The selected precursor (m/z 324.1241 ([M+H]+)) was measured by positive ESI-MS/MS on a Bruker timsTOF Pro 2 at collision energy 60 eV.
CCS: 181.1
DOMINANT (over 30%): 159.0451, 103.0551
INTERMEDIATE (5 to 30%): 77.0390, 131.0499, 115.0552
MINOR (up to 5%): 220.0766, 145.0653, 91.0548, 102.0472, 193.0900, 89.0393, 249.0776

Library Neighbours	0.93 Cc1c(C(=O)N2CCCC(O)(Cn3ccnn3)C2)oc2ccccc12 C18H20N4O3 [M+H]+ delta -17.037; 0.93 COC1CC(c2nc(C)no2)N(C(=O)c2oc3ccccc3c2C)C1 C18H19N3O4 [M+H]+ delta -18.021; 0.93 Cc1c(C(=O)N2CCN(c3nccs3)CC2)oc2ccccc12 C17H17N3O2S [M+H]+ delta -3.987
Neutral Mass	323.1158
Formula	C19H17NO4
Fragments	220.0766 C15H10NO+; 159.0451 C10H7O2+; 131.0499 C9H7O+; 115.0552 C9H7+; 103.0551 C8H7+; 77.0390 C6H5+
Smiles	COC(=O)c1ccc(C)c(NC(=O)c2oc3ccccc3c2C)c1
Name	methyl 4-methyl-3-(3-methyl-1-benzofuran-2-amido)benzoate
